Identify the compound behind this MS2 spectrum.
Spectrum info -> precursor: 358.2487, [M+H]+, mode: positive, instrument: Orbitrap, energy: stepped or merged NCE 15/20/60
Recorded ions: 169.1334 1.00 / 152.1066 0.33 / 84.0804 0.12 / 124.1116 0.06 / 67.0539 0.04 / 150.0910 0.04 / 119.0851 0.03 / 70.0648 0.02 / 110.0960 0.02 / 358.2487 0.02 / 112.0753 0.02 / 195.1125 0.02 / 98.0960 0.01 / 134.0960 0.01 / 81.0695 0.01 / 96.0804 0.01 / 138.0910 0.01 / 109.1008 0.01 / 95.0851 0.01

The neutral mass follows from [M+H]+ as 358.2487 - 1.0073 = 357.2414 Da.
Against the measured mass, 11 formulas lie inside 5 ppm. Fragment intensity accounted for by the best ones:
C21H31N3O2 -0.6 ppm, 100%
C16H32ClN7 +1.8 ppm, 22%
C14H31N9S -2.5 ppm, 21%
C14H28FN9O +3.7 ppm, 99%
C18H32FN3O3 -3.8 ppm, 100%
Tie-break: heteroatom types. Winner C21H31N3O2 (-0.6 ppm, RDBE 8); runner-up C18H32FN3O3 needs more element kinds.
Explained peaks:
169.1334 C9H17N2O+, loss of C12H15NO
152.1066 C9H14NO+, loss of C12H18N2O
150.0910 C9H12NO+, loss of C12H20N2O
124.1116 C8H14N+, loss of C13H18N2O2
84.0804 C5H10N+, loss of C16H22N2O2; tetrahydropyridinium (piperidine type)
67.0539 C5H7+, loss of C16H25N3O2
Parts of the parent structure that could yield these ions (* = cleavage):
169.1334 *N1CCCCC1C1CNC(=O)C1
152.1066 *CCCCC(*)C1CNC(=O)C1
150.0910 *CCCCC(*)C1CNC(=O)C1
84.0804 *C1CCCCN1*
Structure: Cc1cc(C)cc(CC(C)NC(=O)N2CCCCC2C2CNC(=O)C2)c1 (C21H31N3O2).
